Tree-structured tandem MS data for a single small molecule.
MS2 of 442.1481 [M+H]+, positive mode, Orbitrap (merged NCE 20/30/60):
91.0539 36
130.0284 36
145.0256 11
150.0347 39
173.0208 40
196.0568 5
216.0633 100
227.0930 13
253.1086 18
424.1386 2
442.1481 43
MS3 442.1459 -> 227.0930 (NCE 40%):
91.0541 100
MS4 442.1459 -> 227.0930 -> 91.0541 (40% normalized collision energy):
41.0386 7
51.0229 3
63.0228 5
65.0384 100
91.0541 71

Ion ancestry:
C22H19F3N5O2+ -(C10H8F3NO)-> C12H11N4O+ -(C5H4N4O)-> C7H7+
{"formula": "C22H18F3N5O2", "smiles": "O=C(NCCn1ncc2c(=O)n(Cc3ccccc3)cnc21)c1ccccc1C(F)(F)F"}
